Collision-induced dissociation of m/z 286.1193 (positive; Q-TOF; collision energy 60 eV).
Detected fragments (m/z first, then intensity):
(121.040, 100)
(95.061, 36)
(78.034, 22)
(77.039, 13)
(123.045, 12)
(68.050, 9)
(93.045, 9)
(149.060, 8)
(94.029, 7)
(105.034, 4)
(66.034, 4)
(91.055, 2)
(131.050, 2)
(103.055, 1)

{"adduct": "[M+H]+", "formula": "C15H15N3O3", "smiles": "O=C(NCc1ccc2c(c1)OCCO2)Nc1cccnc1"}
